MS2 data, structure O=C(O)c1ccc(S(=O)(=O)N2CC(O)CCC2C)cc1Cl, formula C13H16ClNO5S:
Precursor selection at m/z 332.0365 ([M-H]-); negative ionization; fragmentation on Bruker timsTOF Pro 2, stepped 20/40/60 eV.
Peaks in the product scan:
111.0004;9,
126.9952;100,
174.9625;23,
189.9740;2,
288.0470;6
CCS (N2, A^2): 185.4
